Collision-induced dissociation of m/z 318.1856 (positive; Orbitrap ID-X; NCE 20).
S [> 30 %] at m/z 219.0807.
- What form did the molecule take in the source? [M+H]+
- What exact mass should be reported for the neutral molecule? 317.1780
- Formulas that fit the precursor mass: C22H23NO (+1.1 ppm), C14H24F5NO (+1.6 ppm), C19H24FNO2 (-2.5 ppm), C14H27N3O3S (+3.2 ppm), C12H24FN7S (-4.6 ppm); 10 CHNOPSFCl formulas within 5 ppm
- Which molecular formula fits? C22H23NO
- Composition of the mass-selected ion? C22H24NO+
- Functional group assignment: ketone, secondary amine, benzene ring
- Name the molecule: (E/Z)-BCI
- Report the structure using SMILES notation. O=C1C(=Cc2ccccc2)C(NC2CCCCC2)c2ccccc21
